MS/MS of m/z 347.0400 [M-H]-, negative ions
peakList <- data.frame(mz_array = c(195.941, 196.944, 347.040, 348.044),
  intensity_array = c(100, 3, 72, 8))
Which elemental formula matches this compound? C16H17BrN2O2
Structure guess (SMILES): O=C(NCc1nc2cc(Br)ccc2o1)C(C1CC1)C1CC1
Instrument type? Bruker timsTOF Pro 2
CE: 20 eV
Collision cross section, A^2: 178.8
